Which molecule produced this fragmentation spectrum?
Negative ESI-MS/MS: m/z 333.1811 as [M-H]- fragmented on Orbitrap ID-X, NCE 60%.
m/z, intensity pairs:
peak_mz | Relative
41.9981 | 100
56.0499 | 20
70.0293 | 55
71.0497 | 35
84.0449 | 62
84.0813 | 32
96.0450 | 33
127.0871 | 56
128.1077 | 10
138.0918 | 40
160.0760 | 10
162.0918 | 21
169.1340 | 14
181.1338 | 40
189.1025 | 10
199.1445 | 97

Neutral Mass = 334.1893
Diagnostic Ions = 41.9981 = cyanate
Formula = C18H26N2O4
Rdbe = 7
Groups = carboxylic acid, amide, tertiary amine, benzene ring, morpholine
Smiles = CC(C)C1CN(C(C)C(=O)NCc2ccc(C(=O)O)cc2)CCO1
